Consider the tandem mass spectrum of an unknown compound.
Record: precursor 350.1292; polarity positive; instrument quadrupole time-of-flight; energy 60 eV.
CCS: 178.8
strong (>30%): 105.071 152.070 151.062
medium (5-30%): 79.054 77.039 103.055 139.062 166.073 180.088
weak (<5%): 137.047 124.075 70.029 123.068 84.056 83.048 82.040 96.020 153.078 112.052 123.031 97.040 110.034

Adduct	[M+H]+
Neutral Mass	349.1209
Precursor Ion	C15H20N5O3S+
Fragments	180.088 C7H10N5O+, 166.073 C6H8N5O+, 151.062 C6H7N4O+, 139.062 C5H7N4O+, 137.047 C5H5N4O+, 105.071 C8H9+, 103.055 C8H7+, 77.039 C6H5+
Diagnostic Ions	77.039 = phenyl
Formula	C15H19N5O3S
Rdbe	9
Groups	lactam; sulfonamide; benzene ring
Smiles	Cc1ccc(S(=O)(=O)N(C)Cc2nnc3n2CCNC3=O)c(C)c1
Name	N,2,4-trimethyl-N-({8-oxo-5H,6H,7H,8H-[1,2,4]triazolo[4,3-a]pyrazin-3-yl}methyl)benzene-1-sulfonamide
